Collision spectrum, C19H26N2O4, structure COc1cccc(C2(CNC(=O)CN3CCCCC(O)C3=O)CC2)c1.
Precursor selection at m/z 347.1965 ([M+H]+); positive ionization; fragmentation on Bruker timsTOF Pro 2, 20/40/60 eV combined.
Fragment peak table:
mass/charge,norm. int.,Ion
85.0659,0.05,C5H9O+
114.0921,0.48,C6H12NO+
133.0655,0.02,C9H9O+
142.0869,0.48,C7H12NO2+
170.0819,1.00,C8H12NO3+
CCS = 262.0
